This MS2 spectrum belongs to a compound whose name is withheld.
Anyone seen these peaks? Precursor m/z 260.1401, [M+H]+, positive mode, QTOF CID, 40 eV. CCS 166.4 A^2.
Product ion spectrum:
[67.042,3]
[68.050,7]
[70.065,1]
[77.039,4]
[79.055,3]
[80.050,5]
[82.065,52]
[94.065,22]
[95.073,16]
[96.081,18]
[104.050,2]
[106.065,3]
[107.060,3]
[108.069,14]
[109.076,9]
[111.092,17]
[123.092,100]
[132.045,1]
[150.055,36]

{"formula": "C14H17N3O2", "smiles": "Cc1nn(C)c(C)c1CNc1ccc(C(=O)O)cc1"}
